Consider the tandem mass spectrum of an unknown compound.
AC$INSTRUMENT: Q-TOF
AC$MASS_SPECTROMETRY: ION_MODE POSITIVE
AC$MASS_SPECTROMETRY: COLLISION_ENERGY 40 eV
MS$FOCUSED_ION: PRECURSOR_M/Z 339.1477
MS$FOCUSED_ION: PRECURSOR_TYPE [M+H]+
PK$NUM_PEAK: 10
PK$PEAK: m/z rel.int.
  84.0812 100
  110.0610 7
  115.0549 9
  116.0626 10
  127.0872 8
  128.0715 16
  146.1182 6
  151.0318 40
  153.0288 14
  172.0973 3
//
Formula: C17H23ClN2O3
Smiles: O=C(NC1CCc2c(Cl)cccc21)N1CCCC(OCCO)C1
